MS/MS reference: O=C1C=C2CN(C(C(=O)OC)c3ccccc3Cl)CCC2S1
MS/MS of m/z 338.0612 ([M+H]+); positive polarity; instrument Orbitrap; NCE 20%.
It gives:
strong (>30%): 155.0259 [C8H8ClO+] 183.0210 [C9H8ClO2+] 338.0615 [C16H17ClNO3S+]
medium (5-30%): 278.0405 [C14H13ClNOS+]
weak (<5%): 201.0315 212.0477 [C10H11ClNO2+] 292.0742 [C15H15ClNO3+]
